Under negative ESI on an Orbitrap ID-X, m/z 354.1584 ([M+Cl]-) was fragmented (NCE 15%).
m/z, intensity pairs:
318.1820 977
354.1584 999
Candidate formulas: C12H26ClN7O (+0.8 ppm), C17H25N3O3 (-1.9 ppm), C10H22FN9O2 (+3.0 ppm), C17H28ClF2N (+3.6 ppm), C10H25N9OS (-4.0 ppm); 8 CHNOPSFCl formulas within 5 ppm. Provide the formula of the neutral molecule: C17H25N3O3. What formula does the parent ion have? C17H25ClN3O3-. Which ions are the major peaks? 318.1820 C17H24N3O3-. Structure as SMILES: c1(NC(=O)N2CCOCC(C)C2)cccc(C(=O)NCCC)c1.
